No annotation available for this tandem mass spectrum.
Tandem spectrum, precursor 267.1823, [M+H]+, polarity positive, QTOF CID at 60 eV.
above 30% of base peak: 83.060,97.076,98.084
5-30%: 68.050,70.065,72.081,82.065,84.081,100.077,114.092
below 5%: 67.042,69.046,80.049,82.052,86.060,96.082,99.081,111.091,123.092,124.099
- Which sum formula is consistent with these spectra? C13H22N4O2
- Total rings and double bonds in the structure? 5
- Any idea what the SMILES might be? C(C(C)O)N1CCN(Cc2noc(C3CC3)n2)CC1
